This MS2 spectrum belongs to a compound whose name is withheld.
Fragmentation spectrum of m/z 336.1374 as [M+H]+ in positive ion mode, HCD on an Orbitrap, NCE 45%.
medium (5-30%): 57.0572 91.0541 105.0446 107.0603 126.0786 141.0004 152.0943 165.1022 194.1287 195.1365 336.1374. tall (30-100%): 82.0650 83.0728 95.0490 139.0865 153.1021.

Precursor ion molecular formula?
C16H22N3O3S+
Anyone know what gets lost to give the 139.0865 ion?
C9H11NO2S
Predicted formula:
C16H21N3O3S
Double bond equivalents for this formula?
8
Substructures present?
sulfonamide; benzene ring; piperidine
Which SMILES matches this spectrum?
CC(C)c1nnc(C2CCN(S(=O)(=O)c3ccccc3)CC2)o1
